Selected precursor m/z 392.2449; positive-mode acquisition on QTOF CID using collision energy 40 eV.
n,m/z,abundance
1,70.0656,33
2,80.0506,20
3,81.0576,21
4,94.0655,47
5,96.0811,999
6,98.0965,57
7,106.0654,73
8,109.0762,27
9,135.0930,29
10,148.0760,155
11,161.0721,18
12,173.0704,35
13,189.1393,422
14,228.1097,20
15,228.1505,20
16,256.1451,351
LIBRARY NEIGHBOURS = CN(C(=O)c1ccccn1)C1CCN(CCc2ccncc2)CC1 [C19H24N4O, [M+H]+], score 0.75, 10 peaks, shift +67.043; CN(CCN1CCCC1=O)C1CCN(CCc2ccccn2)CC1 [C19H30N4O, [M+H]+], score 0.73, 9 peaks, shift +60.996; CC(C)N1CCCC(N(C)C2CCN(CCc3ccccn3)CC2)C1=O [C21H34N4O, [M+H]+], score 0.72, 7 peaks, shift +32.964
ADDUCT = [M+H]+
FORMULA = C23H29N5O
FRAGMENTS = 256.1451 C15H18N3O+; 189.1393 C12H17N2+; 173.0704 C10H9N2O+; 106.0654 C7H8N+; 98.0965 C6H12N+; 96.0811 C6H10N+; 94.0655 C6H8N+; 70.0656 C4H8N+
SMILES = Cc1cccn2c(=O)cc(CN(C)C3CCN(CCc4ccncc4)CC3)nc12
